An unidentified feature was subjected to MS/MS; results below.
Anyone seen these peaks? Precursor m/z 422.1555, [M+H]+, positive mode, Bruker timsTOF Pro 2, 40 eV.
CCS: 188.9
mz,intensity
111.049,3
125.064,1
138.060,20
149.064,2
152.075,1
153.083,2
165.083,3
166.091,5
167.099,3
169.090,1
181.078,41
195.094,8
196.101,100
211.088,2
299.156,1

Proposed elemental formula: C20H24FN3O4S. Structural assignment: c1c(NS(=O)(=O)c2ccc(CCNC(C)=O)cc2)cc(F)cc1N1CCOCC1.
